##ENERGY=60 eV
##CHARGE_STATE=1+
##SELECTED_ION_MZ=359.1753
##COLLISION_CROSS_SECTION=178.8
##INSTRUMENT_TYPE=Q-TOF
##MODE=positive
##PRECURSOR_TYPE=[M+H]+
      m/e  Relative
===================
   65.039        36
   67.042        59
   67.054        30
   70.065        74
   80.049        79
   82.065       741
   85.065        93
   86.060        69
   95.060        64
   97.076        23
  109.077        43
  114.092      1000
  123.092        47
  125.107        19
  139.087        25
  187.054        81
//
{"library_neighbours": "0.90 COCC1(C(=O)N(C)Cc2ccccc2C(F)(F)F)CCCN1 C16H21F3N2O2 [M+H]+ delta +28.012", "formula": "C15H26N4O4S", "fragments": "114.092 C6H12NO+, 85.065 C5H9O+, 82.065 C5H8N+", "smiles": "CCn1nc(C)c(S(=O)(=O)N2CCCC2(COC)C(=O)NC)c1C"}
